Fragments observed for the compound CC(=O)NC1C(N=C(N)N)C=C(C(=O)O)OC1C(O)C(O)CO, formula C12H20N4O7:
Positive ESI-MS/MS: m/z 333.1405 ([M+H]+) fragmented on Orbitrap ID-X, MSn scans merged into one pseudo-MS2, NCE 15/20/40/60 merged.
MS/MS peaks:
peak_mz, relative abundance %
43.029, 7
55.018, 2
60.055, 100
65.038, 4
67.054, 3
95.049, 3
96.044, 3
110.060, 2
120.044, 3
121.028, 18
122.060, 2
123.044, 2
125.023, 2
151.039, 3
167.034, 5
197.044, 3
274.092, 4
333.141, 27
